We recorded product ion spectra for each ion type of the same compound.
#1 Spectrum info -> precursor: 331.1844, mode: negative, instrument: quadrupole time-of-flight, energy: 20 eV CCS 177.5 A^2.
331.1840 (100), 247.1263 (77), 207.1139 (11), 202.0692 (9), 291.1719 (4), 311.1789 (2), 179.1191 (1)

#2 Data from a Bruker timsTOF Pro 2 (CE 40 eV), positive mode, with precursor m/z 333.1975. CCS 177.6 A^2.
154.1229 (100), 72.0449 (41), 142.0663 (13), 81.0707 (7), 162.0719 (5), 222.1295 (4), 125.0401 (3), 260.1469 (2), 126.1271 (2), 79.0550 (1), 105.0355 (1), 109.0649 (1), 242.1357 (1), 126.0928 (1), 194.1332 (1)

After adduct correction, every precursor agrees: 332.1917 from 331.1844 as [M-H]-; 332.1902 from 333.1975 as [M+H]+.
Write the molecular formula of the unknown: C16H26F2N2O3. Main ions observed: from the [M-H]- precursor, 291.1719 C16H23N2O3-, 247.1263 C11H17F2N2O2-, 207.1139 C11H15N2O2-, 202.0692 C9H10F2NO2-. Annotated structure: O=C(C1CCCC(NC(=O)C(F)(F)C2(O)CCCC2)C1)N(C)C.
